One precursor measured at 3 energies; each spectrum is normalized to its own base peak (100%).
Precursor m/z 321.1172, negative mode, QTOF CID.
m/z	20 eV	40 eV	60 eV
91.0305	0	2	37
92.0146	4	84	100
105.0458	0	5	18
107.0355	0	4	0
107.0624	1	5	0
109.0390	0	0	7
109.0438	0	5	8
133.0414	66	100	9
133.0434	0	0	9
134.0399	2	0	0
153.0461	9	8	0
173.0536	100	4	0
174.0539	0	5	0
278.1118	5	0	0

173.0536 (C7H7F2N2O-) dominates at low energy and 92.0146 (C5H2NO-) at high energy.
1. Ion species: [M-H]-
2. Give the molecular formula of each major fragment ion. 173.0536 C7H7F2N2O-; 105.0458 C6H5N2-; 92.0146 C5H2NO-; 91.0305 C5H3N2-
3. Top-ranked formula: C15H16F2N4O2
4. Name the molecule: 1-[6-(2,2-difluoroethoxy)pyridin-2-yl]-3-[(6-methylpyridin-2-yl)methyl]urea
5. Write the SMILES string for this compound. Cc1cccc(CNC(=O)Nc2cccc(OCC(F)F)n2)n1
